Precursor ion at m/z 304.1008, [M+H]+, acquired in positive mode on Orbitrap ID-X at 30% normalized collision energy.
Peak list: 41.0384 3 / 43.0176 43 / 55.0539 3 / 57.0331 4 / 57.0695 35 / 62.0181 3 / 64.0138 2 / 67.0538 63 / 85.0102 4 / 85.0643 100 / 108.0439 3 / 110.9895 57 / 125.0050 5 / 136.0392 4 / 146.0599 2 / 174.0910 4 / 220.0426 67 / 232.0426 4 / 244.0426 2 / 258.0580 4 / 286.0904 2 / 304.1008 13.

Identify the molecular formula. C16H17NO3S. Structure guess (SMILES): O=C(Nc1ccc(OCC2CCCO2)cc1)c1cccs1.
